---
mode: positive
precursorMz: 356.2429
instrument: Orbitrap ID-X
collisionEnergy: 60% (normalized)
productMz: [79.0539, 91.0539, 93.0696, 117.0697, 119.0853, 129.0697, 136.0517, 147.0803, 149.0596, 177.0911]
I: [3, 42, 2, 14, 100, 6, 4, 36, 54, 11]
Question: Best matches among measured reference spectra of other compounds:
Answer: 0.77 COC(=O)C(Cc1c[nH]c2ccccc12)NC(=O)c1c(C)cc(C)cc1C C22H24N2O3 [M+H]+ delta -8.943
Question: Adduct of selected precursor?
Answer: [M+NH4]+
Question: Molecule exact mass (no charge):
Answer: 338.2093
Question: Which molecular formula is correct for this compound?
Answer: C19H30O5
Question: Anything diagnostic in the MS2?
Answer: 91.0539 = benzyl/tropylium
Question: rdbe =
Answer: 5
Question: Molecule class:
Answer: Organoheterocyclic compounds > Benzodioxoles
Question: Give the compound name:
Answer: Piperonyl butoxide
Question: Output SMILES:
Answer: CCCCOCCOCCOCc1cc2c(cc1CCC)OCO2
